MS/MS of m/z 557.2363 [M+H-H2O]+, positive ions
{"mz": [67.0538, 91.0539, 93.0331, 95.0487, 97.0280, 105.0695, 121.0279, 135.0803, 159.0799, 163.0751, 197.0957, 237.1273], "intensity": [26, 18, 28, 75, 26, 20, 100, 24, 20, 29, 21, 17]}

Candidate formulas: C25H46ClF2N2O2PS2 (+0.2 ppm), C28H31FN10OS (+1.5 ppm), C24H39FN6O5S2 (-2.0 ppm), C20H41ClFN8O4PS (+2.5 ppm), C30H38O11 (-3.2 ppm); 265 CHNOPSFCl formulas within 5 ppm. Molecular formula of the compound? C30H38O11. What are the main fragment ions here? 197.0957 C14H13O+, 163.0751 C10H11O2+, 135.0803 C9H11O+, 121.0279 C7H5O2+, 97.0280 C5H5O2+, 95.0487 C6H7O+, 93.0331 C6H5O+, 67.0538 C5H7+. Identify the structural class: Lipids and lipid-like molecules > Prenol lipids. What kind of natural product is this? Terpenoids > Triterpenoids. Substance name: Isochuanliansu. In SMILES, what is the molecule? CC(=O)OC1CC(O)C23COC(O)C1(C)C2CC(O)C1(C)C2C(=O)CC(c4ccoc4)C2(C)C(OC(C)=O)C(=O)C13. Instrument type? Orbitrap ID-X. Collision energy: 60% (normalized).
